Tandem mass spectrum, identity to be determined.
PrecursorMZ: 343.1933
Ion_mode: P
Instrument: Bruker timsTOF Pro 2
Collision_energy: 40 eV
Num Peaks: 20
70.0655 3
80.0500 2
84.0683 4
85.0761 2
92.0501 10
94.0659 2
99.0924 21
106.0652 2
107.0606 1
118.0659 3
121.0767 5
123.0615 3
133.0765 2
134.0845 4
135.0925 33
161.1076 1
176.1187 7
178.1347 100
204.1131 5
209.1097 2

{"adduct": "[M+H]+", "formula": "C19H23FN4O", "smiles": "O=C(NCCc1cccc(F)c1)N1CCN(Cc2ccccn2)CC1"}
